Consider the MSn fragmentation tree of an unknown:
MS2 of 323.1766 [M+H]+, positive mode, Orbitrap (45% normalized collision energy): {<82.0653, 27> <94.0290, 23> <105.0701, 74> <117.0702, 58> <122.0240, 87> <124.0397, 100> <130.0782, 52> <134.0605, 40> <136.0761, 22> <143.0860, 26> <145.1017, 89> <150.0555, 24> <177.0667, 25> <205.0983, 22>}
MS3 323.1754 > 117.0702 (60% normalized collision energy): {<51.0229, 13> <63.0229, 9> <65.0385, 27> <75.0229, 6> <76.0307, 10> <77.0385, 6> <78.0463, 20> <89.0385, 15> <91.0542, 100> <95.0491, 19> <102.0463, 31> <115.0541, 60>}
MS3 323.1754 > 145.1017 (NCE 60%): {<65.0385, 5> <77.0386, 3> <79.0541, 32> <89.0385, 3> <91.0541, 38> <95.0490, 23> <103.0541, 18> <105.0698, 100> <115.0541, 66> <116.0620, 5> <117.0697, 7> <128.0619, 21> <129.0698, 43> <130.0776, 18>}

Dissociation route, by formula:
C20H23N2O2+ -(C11H14N2O2)-> C9H9+
C20H23N2O2+ -(C9H10N2O2)-> C11H13+
Chemical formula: C20H22N2O2
Output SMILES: Cc1ccccc1C1CC(N(C(=O)c2cncc(O)c2)C2CC2)C1
